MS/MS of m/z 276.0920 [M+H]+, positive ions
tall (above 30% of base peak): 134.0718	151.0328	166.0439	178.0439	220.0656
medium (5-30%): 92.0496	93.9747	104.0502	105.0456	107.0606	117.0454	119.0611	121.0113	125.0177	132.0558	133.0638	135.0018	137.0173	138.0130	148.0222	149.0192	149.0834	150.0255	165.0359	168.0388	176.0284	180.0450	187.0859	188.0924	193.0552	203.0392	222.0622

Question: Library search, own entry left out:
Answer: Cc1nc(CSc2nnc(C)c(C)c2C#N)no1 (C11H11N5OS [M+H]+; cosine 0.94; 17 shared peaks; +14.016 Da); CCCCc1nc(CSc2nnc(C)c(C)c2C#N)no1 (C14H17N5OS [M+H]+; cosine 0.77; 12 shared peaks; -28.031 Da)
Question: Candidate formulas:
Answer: C12H13N5OS (+2.3 ppm), C7H19FN3O3PS (-7.8 ppm), C9H19F2NO2S2 (+8.0 ppm); 31 CHNOPSFCl formulas within 10 ppm
Question: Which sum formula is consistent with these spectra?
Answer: C12H13N5OS
Question: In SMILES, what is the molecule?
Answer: CCc1nc(CSc2nnc(C)c(C)c2C#N)no1
Question: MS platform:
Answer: Bruker timsTOF Pro 2
Question: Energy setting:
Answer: 40 eV
Question: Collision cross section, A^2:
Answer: 160.9
